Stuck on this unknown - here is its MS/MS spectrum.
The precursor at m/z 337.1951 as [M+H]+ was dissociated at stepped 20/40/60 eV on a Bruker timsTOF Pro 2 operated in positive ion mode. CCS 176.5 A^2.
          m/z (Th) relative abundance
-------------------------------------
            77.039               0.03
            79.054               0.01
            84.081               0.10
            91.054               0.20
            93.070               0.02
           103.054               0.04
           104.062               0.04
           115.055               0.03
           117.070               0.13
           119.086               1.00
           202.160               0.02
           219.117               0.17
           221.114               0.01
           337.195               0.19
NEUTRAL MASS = 336.1871
PRECURSOR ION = C18H29N2O2S+
DIAGNOSTIC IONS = 91.054 = benzyl/tropylium, 84.081 = tetrahydropyridinium (piperidine type), 77.039 = phenyl
FORMULA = C18H28N2O2S
SMILES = Cc1ccccc1C(C)N1CCC(N2CCS(=O)(=O)CC2)CC1
